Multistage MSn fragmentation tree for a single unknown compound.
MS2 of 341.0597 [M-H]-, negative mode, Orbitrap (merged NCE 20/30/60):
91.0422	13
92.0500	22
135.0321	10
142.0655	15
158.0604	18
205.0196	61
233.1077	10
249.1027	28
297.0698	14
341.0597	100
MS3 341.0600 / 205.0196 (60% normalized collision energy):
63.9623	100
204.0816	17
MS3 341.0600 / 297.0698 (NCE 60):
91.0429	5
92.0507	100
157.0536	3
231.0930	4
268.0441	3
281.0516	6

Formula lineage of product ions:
C17H13N2O4S-, minus C7H6NO2 gives C10H7NO2S-
C17H13N2O4S-, minus CO2 gives C16H13N2O2S-
Formula	C17H14N2O4S
Smiles	c1(S(=O)(=O)Nc2cccc(C(=O)O)c2)cc(C)cc2cccnc12
